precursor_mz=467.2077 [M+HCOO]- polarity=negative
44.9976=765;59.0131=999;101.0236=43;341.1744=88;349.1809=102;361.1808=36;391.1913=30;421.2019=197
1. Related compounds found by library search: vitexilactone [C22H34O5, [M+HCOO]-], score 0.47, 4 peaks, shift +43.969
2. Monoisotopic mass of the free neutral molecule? 422.2105
3. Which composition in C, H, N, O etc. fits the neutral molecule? C23H31FO6
4. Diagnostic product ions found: 59.0131 = acetate or sugar cross-ring ion
5. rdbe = 8
6. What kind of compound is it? Steroids and steroid derivatives / Pregnane steroids
7. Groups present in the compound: ester; ketone; alcohol; steroid-type tetracycle
8. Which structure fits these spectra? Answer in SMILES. CC(=O)OCC(=O)C1(O)CCC2C3CCC4=CC(=O)CCC4(C)C3(F)C(O)CC21C
9. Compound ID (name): Fludrocortisone acetate
10. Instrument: Orbitrap ID-X
11. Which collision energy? 20% (normalized)
